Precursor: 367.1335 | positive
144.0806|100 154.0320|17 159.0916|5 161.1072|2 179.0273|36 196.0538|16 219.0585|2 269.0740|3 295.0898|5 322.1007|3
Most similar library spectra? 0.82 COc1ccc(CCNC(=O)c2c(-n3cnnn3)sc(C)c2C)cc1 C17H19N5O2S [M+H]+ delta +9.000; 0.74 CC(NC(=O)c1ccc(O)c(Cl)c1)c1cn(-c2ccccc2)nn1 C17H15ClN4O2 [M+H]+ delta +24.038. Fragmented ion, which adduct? [M+H]+. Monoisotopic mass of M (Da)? 366.1263. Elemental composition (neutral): C18H18N6OS. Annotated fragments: 295.0898 C17H15N2OS+; 159.0916 C10H11N2+; 154.0320 C7H8NOS+; 144.0806 C10H10N+. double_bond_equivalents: 13. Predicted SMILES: Cc1sc(-n2cnnn2)c(C(=O)NCCc2c[nH]c3ccccc23)c1C. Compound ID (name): N-[2-(1H-indol-3-yl)ethyl]-4,5-dimethyl-2-(1H-tetrazol-1-yl)thiophene-3-carboxamide. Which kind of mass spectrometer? Orbitrap ID-X. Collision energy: NCE 20%.
